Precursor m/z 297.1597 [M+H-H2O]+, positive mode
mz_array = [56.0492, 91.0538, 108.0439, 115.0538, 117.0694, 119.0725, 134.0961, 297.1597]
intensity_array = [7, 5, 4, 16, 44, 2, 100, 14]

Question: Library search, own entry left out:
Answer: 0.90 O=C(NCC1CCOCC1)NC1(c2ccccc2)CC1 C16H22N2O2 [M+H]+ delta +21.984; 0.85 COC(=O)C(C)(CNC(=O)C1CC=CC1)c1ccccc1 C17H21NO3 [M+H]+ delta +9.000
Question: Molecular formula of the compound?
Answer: C18H22N2O3
Question: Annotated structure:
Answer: CCOc1ccc(NC(=O)NCC(C)(O)c2ccccc2)cc1
Question: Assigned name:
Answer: 1-(4-ethoxyphenyl)-3-(2-hydroxy-2-phenylpropyl)urea
Question: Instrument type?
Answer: Orbitrap ID-X
Question: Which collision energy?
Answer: merged NCE 20/30/60
